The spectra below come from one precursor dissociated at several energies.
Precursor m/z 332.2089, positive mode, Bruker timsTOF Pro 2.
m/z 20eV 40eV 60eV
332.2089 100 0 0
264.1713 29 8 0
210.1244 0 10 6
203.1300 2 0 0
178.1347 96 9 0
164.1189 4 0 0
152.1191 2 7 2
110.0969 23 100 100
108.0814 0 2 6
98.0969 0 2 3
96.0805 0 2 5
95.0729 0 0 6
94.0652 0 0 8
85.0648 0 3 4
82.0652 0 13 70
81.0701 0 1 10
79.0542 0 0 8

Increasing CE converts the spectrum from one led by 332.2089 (C17H26N5O2+) to one led by 110.0969 (C7H12N+).
Ionized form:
[M+H]+
Based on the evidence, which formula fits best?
C17H25N5O2
Structure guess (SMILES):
c1cnn(CC2CCCCN2Cc2noc(C3CCOCC3)n2)c1
